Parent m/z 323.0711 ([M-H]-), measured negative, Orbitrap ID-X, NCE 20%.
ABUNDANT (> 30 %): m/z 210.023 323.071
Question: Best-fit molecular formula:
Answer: C14H16N2O5S
Question: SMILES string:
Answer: CN1C(=O)Cc2cc(S(=O)(=O)N3CCCC3C(=O)O)ccc21
